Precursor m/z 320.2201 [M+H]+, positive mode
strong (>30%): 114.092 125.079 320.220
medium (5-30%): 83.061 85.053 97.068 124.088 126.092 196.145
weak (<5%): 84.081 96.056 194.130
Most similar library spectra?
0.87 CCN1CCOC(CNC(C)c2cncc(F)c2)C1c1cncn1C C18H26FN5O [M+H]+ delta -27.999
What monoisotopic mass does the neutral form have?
319.2121
What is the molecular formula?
C15H25N7O
Note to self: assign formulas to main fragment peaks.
196.145 C10H18N3O+; 194.130 C10H16N3O+; 126.092 C7H12NO+; 124.088 C6H10N3+; 114.092 C6H12NO+; 96.056 C4H6N3+; 84.081 C5H10N+; 83.061 C4H7N2+
Neutral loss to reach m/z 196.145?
C5H8N4
Canonical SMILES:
CCN1CCOC(CNCc2cnnn2C)C1c1cncn1C
Instrument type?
Bruker timsTOF Pro 2
CE:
20/40/60 eV combined
Collision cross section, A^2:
169.1
